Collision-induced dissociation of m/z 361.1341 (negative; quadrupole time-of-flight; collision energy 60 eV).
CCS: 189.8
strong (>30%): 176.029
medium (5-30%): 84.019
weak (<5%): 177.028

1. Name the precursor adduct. [M-H]-
2. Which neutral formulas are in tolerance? C17H22N4O3S (+0.3 ppm), C14H23FN4O4S (-2.8 ppm), C14H20F2N4O5 (+3.3 ppm), C14H20F6N2O2 (-4.2 ppm), C14H28F2O4S2 (+4.6 ppm); 91 CHNOPSFCl formulas within 10 ppm
3. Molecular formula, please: C17H22N4O3S
4. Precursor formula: C17H21N4O3S-
5. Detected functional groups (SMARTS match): ester; methoxy; urea; benzene ring
6. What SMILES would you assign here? CCC(CC)(CC(=O)OC)NC(=O)Nc1nc(-c2ccccc2)ns1
